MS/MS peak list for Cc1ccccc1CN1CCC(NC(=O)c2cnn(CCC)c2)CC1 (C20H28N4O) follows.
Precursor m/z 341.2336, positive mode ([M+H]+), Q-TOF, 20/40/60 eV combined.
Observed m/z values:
77.0392	49
79.0547	45
95.0244	105
103.0548	47
105.0704	627
137.0717	142
188.1443	69
341.2340	999
